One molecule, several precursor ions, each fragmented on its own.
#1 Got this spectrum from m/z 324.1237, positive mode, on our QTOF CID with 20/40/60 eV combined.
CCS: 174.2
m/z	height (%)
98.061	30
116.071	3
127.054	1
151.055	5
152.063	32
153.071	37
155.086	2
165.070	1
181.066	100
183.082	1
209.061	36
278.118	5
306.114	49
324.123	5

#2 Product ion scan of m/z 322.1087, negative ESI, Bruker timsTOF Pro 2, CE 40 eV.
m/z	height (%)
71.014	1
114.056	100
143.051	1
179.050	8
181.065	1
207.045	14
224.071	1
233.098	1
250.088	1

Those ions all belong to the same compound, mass 323.1164 from 324.1237 as [M+H]+, 323.1160 from 322.1087 as [M-H]-.
Anyone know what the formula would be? C19H17NO4
Product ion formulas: from the [M+H]+ precursor, 306.114 C19H16NO3+, 209.061 C14H9O2+, 181.066 C13H9O+, 153.071 C12H9+, 152.063 C12H8+
Connectivity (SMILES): C(C(=O)NC1CC(C(=O)O)C1)c1cc2c(ccc3ccccc32)o1
Library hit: (1s,3s)-3-(2-{naphtho[2,1-b]furan-2-yl}acetamido)cyclobutane-1-carboxylic acid
